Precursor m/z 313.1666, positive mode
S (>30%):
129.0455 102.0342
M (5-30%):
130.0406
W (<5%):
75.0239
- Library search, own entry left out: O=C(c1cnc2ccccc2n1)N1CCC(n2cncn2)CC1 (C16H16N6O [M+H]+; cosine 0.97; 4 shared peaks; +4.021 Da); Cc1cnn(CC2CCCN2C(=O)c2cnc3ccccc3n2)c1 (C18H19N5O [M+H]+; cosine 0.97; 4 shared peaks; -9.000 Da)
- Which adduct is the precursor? [M+H]+
- Monoisotopic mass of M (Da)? 312.1586
- Formula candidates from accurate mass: C17H20N4O2 (+2.2 ppm), C14H24ClF3N2 (+4.2 ppm), C14H26F2O3S (+7.2 ppm), C11H25ClN4O4 (+9.3 ppm); 31 CHNOPSFCl formulas within 10 ppm
- Based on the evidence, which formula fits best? C17H20N4O2
- Which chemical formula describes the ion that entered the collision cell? C17H21N4O2+
- Assign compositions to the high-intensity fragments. 129.0455 C8H5N2+
- Elucidated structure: NC(=O)CCC1CCCN(C(=O)c2cnc3ccccc3n2)C1
- Compound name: 3-[1-(quinoxaline-2-carbonyl)piperidin-3-yl]propanamide
- Instrument: Bruker timsTOF Pro 2
- Which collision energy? 60 eV
- Collision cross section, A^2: 171.2
